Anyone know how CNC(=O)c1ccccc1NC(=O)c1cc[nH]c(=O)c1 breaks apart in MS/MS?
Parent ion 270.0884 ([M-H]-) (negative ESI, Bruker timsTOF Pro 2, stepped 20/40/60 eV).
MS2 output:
TALL, above 30% of base peak: 94.030 [C5H4NO-] 175.051 [C9H7N2O2-] 252.078 [C14H10N3O2-] 270.088 [C14H12N3O3-]
MEDIUM, 5-30%: 66.035 [C4H4N-] 118.030 [C7H4NO-] 133.041 [C7H5N2O-] 209.072 250.061
SHORT, below 5%: 119.024 [C6H3N2O-] 145.039 [C8H5N2O-] 185.071 [C11H9N2O-] 195.057 [C12H7N2O-] 197.072 [C12H9N2O-] 213.067 [C12H9N2O2-] 224.083 [C13H10N3O-]
CCS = 160.3
